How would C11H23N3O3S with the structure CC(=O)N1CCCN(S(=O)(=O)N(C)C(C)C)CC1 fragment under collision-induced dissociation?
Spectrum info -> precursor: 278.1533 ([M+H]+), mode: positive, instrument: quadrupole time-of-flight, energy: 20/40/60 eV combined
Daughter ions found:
- 163.055 / 100 [C5H11N2O2S+]
- 143.119 / 55 [C7H15N2O+]
- 278.155 / 40 [C11H24N3O3S+]
- 101.108 / 20 [C5H13N2+]
- 100.076 / 14 [C5H10NO+]
- 74.097 / 12 [C4H12N+]
- 98.084 / 11 [C5H10N2+]
- 99.092 / 11 [C5H11N2+]
